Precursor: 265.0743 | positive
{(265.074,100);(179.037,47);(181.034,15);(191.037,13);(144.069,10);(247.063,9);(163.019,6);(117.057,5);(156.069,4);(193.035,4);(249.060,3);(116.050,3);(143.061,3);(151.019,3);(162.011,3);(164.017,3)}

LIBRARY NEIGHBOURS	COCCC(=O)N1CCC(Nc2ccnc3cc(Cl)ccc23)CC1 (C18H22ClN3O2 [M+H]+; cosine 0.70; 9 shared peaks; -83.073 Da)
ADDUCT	[M+H]+
NEUTRAL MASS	264.0666
CANDIDATE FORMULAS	C6H12F4N4OS (+0.9 ppm), C13H13ClN2O2 (+1.8 ppm), C11H9F5N2 (-5.9 ppm); 32 CHNOPSFCl formulas within 10 ppm
FORMULA	C13H13ClN2O2
PRECURSOR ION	C13H14ClN2O2+
FRAGMENTS	247.063 C13H12ClN2O+; 191.037 C10H8ClN2+; 179.037 C9H8ClN2+; 156.069 C10H8N2+; 144.069 C9H8N2+
NEUTRAL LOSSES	H2O (water) to 247.063
SMILES	O=C(O)CCCNc1ccnc2cc(Cl)ccc12
NAME	4-[(7-chloroquinolin-4-yl)amino]butanoic acid
INSTRUMENT	Bruker timsTOF Pro 2
COLLISION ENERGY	stepped 20/40/60 eV
CCS	156.4
